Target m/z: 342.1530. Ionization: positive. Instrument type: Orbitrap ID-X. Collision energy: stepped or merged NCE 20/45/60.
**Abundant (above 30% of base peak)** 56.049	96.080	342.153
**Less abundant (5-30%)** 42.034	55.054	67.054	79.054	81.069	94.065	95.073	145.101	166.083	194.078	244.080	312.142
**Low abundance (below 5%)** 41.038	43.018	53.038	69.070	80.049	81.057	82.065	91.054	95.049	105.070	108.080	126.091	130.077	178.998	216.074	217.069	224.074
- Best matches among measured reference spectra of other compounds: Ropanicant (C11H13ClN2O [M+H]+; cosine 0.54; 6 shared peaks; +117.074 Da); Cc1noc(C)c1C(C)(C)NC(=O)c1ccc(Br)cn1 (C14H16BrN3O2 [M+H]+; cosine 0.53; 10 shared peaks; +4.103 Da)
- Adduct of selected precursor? [M+H]+
- Formulas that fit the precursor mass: C15H26F3NS2 (-0.4 ppm), C15H18F3N5O (-1.8 ppm), C17H22ClF2N3 (-3.8 ppm); 20 CHNOPSFCl formulas within 5 ppm
- what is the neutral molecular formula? C15H18F3N5O
- Label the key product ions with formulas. 244.080 C9H9F3N5+, 96.080 C6H10N+, 79.054 C6H7+, 67.054 C5H7+, 56.049 C3H6N+
- Annotated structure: C12(CCO1)CCN(c1nn3c(C(F)(F)F)nnc3c(C)c1C)CC2
- Name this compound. 7-[7,8-dimethyl-3-(trifluoromethyl)-[1,2,4]triazolo[4,3-b]pyridazin-6-yl]-1-oxa-7-azaspiro[3.5]nonane
